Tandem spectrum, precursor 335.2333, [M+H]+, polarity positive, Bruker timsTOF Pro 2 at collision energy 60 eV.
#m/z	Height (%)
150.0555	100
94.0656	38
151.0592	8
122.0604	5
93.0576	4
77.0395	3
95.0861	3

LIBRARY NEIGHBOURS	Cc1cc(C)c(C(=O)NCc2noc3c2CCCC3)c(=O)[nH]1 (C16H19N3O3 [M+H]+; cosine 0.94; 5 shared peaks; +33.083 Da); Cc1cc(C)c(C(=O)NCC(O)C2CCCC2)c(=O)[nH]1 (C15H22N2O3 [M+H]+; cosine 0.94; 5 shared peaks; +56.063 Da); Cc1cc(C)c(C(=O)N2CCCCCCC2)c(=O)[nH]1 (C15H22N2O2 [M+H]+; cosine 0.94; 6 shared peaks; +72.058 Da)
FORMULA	C19H30N2O3
SMILES	N(CC1(O)CCC(C(C)(C)C)CC1)C(=O)c1c(C)cc(C)[nH]c1=O
NAME	N-[(4-tert-butyl-1-hydroxycyclohexyl)methyl]-4,6-dimethyl-2-oxo-1,2-dihydropyridine-3-carboxamide
